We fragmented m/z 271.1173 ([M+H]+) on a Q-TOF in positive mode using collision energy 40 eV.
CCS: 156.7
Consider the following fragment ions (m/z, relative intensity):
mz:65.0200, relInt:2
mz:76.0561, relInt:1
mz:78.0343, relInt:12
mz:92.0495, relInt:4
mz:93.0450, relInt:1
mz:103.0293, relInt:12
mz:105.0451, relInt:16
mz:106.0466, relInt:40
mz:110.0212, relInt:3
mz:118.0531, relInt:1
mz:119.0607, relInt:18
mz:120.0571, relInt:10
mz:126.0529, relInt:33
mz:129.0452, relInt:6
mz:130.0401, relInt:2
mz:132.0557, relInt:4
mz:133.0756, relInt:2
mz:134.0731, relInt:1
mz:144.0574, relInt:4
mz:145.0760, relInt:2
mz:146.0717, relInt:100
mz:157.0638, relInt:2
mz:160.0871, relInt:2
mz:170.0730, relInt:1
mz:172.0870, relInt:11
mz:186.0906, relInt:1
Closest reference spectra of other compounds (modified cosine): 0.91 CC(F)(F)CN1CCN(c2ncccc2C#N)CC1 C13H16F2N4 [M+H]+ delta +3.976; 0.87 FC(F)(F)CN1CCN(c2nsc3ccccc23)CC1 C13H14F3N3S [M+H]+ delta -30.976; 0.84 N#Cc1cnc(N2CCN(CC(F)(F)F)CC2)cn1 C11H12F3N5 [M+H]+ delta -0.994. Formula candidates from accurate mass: C11H20F2O3S (-0.4 ppm), C12H13F3N4 (+2.9 ppm), C14H22OS2 (-4.4 ppm), C14H14N4O2 (-6.1 ppm); 23 CHNOPSFCl formulas within 10 ppm. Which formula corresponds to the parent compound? C12H13F3N4. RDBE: 7. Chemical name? 2-[4-(2,2,2-trifluoroethyl)piperazin-1-yl]pyridine-3-carbonitrile. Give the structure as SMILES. N#Cc1cccnc1N1CCN(CC(F)(F)F)CC1.
